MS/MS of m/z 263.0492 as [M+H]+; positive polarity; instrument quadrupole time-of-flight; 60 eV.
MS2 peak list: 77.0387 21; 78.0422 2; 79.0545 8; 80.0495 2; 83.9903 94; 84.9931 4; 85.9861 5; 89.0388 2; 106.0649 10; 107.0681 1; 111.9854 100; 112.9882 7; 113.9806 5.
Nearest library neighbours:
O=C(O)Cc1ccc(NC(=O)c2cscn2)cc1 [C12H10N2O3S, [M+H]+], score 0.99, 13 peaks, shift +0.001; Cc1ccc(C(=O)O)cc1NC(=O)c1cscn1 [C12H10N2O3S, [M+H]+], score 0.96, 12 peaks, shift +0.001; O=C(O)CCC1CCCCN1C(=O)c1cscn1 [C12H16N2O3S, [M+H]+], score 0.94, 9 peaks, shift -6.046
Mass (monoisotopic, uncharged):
262.0412
Which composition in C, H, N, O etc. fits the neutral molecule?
C12H10N2O3S
Any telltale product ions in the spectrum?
77.0387 = phenyl
Molecular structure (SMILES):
Cc1ccc(NC(=O)c2cscn2)cc1C(=O)O
